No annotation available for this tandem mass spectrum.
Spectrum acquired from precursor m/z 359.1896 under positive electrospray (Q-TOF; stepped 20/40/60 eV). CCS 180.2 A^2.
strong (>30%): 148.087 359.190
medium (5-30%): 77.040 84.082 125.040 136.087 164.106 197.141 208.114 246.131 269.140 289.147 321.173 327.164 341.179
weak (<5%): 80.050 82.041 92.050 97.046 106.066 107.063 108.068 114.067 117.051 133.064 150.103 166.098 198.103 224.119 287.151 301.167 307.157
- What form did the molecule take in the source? [M+H]+
- Suggest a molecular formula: C16H24F2N4O3
- Canonical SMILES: COCc1n[nH]c(C2CCCCN2C(=O)C(F)(F)C2(O)CCCC2)n1
